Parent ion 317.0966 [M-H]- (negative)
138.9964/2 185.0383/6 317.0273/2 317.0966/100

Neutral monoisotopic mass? 318.1038
Formula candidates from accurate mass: C16H18N2O3S (+0.2 ppm), C12H21ClF2O5 (-2.1 ppm), C11H19ClN6OS (+2.9 ppm), C13H19FN2O4S (-3.4 ppm); 34 CHNOPSFCl formulas within 5 ppm
Molecular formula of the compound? C16H18N2O3S
What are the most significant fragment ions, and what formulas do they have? 185.0383 C7H9N2O2S-
Anyone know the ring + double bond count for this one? 9
Give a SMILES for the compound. CCOC(=O)c1sc(NC(=O)CCc2ccccc2)nc1C
Which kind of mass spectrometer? Orbitrap ID-X
Which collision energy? 20% (normalized)
